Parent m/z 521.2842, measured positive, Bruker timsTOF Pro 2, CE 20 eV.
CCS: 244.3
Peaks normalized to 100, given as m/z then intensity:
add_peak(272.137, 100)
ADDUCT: [2M+Na]+
NEUTRAL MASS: 249.1477
FORMULA: C13H19N3O2
